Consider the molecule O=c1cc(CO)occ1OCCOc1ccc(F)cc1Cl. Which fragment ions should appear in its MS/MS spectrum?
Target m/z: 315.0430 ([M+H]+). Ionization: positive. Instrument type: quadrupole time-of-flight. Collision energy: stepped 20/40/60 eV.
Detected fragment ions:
{"peaks": [[169.050, 1000], [143.034, 359], [315.044, 233], [109.045, 109], [97.029, 81], [173.017, 47], [138.048, 41], [116.991, 32]]}
Ion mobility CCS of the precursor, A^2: 166.9
